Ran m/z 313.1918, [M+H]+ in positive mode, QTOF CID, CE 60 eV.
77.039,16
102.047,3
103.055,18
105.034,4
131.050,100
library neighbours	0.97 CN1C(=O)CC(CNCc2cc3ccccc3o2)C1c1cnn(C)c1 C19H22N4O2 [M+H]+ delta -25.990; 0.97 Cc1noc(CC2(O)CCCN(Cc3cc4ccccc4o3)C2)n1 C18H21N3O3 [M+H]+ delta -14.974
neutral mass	312.1838
formula	C19H24N2O2
groups	amide; secondary amine; benzene ring; piperidine; furan
smiles	CC1CN(C(=O)C2CC2)CCC1NCc1cc2ccccc2o1
